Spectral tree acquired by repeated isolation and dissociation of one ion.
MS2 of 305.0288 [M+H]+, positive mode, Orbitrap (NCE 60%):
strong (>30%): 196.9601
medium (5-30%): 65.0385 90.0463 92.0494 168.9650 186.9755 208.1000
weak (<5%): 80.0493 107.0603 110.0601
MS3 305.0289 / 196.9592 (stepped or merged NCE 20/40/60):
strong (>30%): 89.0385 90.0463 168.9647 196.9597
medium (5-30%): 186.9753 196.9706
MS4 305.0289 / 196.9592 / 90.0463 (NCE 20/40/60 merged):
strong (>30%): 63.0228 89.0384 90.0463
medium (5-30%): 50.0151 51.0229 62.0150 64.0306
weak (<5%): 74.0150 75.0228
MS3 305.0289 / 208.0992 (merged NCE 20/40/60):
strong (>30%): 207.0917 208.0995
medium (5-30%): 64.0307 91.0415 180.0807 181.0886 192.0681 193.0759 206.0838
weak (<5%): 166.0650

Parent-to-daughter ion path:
C14H14BrN2O+, minus C6H8N2 gives C8H6BrO+, minus CBrO gives C7H6+
C14H14BrN2O+, minus BrH2O gives C14H12N2+
Formula	C14H13BrN2O
Smiles	Cc1ccc(C(=O)NCc2cccnc2)cc1Br
